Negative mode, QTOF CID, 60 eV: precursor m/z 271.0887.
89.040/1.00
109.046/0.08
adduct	[M-H]-
neutral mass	272.0961
formula	C15H13FN2O2
precursor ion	C15H12FN2O2-
smiles	Cc1c(F)cccc1C(=O)Nc1cccc(C(N)=O)c1
name	N-(3-carbamoylphenyl)-3-fluoro-2-methylbenzamide
